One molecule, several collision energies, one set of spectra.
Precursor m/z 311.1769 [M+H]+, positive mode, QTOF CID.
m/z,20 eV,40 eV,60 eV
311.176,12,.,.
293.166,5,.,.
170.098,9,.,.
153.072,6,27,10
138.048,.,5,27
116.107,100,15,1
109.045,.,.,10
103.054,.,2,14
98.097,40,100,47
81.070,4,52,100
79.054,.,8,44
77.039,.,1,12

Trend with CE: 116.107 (C6H14NO+) dominant early, 81.070 (C6H9+) dominant late.
{"formula": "C16H23FN2O3", "smiles": "OC1CCCCC1NC(=O)NCCc1ccc(F)c(OC)c1", "name": "3-[2-(4-fluoro-3-methoxyphenyl)ethyl]-1-(2-hydroxycyclohexyl)urea"}
